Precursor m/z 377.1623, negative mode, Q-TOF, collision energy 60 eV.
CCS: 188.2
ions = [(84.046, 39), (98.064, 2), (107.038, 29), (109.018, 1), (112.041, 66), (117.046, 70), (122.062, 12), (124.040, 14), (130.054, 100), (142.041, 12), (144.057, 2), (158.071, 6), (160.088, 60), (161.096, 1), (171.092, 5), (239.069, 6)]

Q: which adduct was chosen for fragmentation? [M-H]-
Report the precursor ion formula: C21H21N4O3-
Interpreted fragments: 160.088 C9H10N3-; 130.054 C8H6N2-; 117.046 C7H5N2-; 112.041 C5H6NO2-; 84.046 C4H6NO-
Peak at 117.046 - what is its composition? C7H5N2-
What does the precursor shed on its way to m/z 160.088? C12H11NO3
Molecular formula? C21H22N4O3
Substructure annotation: amide, lactam, methoxy, benzene ring, imidazole
Assigned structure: COc1cccc(N2CC(C(=O)N(C)Cc3nc4ccccc4[nH]3)CC2=O)c1
Name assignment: N-[(1H-1,3-benzodiazol-2-yl)methyl]-1-(3-methoxyphenyl)-N-methyl-5-oxopyrrolidine-3-carboxamide
